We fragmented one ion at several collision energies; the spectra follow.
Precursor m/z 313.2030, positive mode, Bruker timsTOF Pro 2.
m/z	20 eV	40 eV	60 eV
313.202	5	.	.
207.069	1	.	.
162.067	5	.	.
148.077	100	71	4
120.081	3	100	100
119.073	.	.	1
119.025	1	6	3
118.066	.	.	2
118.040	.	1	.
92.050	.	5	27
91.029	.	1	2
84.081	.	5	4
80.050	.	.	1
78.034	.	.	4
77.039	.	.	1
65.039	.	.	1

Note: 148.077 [C9H10NO+] is the top peak at low CE, replaced by 120.081 [C8H10N+] once the energy is high.
{"adduct": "[M+H]+", "fragments": "148.077 C9H10NO+, 120.081 C8H10N+, 92.050 C6H6N+", "formula": "C18H24N4O", "smiles": "Cc1cnn(C2CCCN(C(=O)CCCc3ccccn3)C2)c1"}
